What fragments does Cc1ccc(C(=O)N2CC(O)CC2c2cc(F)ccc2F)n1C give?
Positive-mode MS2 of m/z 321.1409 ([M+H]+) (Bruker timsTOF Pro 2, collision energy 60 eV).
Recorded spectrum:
m/z	Rel. Int.	assignment
77.039	4	C6H5+
93.058	4	C6H7N+
94.066	21	C6H8N+
101.039	19	C8H5+
115.055	3
121.045	14	C8H6F+
122.060	100	C7H8NO+
127.036	3	C7H5F2+
133.045	4	C9H6F+
141.052	4	C8H7F2+
145.045	12
164.044	14	C10H6F2+
